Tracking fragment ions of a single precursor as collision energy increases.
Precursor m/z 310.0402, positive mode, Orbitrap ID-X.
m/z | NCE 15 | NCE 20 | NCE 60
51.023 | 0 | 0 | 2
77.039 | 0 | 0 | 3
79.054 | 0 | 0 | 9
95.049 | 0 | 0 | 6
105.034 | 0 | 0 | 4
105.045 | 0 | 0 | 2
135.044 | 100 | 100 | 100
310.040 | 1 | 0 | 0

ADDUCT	[M+H]+
FRAGMENTS	135.044 C8H7O2+
FORMULA	C15H13Cl2NO2
SMILES	Clc1cccc(CNCc2ccc3c(c2)OCO3)c1Cl
NAME	1-(1,3-benzodioxol-5-yl)-N-(2,3-dichlorobenzyl)methanamine
